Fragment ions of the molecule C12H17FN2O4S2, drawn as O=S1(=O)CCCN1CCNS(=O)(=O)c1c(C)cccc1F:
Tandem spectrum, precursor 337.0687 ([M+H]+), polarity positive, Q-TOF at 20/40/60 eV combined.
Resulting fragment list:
83.030 (26), 84.082 (10), 89.039 (3), 109.045 (92), 120.012 (3), 125.040 (4), 134.028 (29), 135.024 (2), 137.052 (13), 148.043 (100), 163.055 (2), 173.007 (44), 216.050 (62), 227.016 (8), 337.069 (59)
